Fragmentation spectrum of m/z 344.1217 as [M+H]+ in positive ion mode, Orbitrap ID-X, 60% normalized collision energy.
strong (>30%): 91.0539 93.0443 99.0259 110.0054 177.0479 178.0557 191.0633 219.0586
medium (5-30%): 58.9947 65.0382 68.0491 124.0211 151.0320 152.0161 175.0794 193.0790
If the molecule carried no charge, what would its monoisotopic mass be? 343.1155. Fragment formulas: 219.0586 C11H11N2OS+; 191.0633 C10H11N2S+; 178.0557 C9H10N2S+; 177.0479 C9H9N2S+; 91.0539 C7H7+. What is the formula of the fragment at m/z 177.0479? C9H9N2S+. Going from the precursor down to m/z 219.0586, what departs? C7H8FN. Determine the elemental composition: C18H18FN3OS. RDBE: 11. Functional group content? amide; benzene ring; thiazole; aryl fluoride. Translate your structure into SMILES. c1cccn1-c1nc(C(C)C)c(C(=O)Nc2ccc(C)c(F)c2)s1. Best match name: N-(3-FLUORO-4-METHYLPHENYL)-4-(PROPAN-2-YL)-2-(1H-PYRROL-1-YL)-1,3-THIAZOLE-5-CARBOXAMIDE.
